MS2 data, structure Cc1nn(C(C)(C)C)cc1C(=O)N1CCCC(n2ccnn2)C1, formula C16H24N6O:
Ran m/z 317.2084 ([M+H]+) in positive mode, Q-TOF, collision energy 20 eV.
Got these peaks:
strong (>30%): 165.1028 [C9H13N2O+]
medium (5-30%): 109.0399 [C5H5N2O+] 261.1460 [C12H17N6O+] 317.2083 [C16H25N6O+]
weak (<5%): 192.1132 [C10H14N3O+]
CCS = 179.6
